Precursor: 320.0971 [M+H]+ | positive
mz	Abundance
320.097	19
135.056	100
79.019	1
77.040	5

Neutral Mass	319.0888
Formula	C16H15ClFN3O
Rdbe	10
Smiles	O=C(c1cc2n(n1)CCC2)N1CCc2c(Cl)cc(F)cc2C1
Instrument	Bruker timsTOF Pro 2
Collision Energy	stepped 20/40/60 eV
